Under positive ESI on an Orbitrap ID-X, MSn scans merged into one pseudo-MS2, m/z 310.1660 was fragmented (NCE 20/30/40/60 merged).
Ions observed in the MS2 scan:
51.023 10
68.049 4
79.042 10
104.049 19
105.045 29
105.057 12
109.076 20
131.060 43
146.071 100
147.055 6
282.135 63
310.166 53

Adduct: [M+H]+
Neutral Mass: 309.1590
Fragments: 282.135 C15H16N5O+; 146.071 C8H8N3+; 109.076 C6H9N2+; 105.045 C6H5N2+; 104.049 C7H6N+
Formula: C17H19N5O
Smiles: Cc1nn(C)cc1Cc1nc(C2(c3ccncc3)CCC2)no1
